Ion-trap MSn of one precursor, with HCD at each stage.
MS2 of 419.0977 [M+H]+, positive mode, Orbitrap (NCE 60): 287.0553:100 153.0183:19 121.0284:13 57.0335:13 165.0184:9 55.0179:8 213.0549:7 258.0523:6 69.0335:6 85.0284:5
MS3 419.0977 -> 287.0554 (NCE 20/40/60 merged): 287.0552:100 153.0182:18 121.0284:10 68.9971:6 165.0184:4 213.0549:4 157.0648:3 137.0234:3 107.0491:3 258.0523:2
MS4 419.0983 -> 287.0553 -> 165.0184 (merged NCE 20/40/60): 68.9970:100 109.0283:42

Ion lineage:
C20H19O10+ -(C5H8O4)-> C15H11O6+ -(C7H6O2)-> C8H5O4+
Give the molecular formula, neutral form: C20H18O10. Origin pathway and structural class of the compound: Shikimates and Phenylpropanoids > Flavonoids. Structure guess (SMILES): O=c1c(OC2OC(CO)C(O)C2O)c(-c2ccc(O)cc2)oc2cc(O)cc(O)c12. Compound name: Juglanin.
